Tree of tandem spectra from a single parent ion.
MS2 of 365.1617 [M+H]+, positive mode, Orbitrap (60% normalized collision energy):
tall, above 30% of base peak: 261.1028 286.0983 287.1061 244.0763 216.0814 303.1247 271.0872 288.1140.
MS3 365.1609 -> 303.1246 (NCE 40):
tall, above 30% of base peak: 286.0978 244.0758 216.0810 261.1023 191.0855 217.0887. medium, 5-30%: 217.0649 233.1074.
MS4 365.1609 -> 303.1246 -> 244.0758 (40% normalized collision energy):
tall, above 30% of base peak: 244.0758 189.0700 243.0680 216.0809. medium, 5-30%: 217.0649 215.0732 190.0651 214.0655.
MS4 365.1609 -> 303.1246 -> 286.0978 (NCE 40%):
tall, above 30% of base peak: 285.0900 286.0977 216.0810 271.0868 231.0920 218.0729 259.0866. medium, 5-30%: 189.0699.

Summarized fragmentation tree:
C20H21N4O3+ -(C2H6O2)-> C18H15N4O+ -(CH5N3)-> C17H10NO+
C20H21N4O3+ -(C2H6O2)-> C18H15N4O+ -(H3N)-> C18H12N3O+
- What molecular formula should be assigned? C20H20N4O3
- Which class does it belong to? Organoheterocyclic compounds > Furans > Diphenylfurans
- Assigned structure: CON=C(N)c1ccc(-c2ccc(-c3ccc(C(N)=NOC)cc3)o2)cc1
- So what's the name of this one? N-methoxy-4-[5-[4-(N-methoxycarbamimidoyl)phenyl]furan-2-yl]benzenecarboximidamide
